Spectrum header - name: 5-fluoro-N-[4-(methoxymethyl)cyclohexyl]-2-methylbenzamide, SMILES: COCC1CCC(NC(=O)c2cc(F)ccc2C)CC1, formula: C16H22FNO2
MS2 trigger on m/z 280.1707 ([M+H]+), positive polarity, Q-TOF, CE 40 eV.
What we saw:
83.030:5 91.055:2 93.071:5 95.086:34[C7H11+] 109.045:76[C7H6F+] 111.061:28[C7H8F+] 137.040:100[C8H6FO+] 154.067:16[C8H9FNO+]
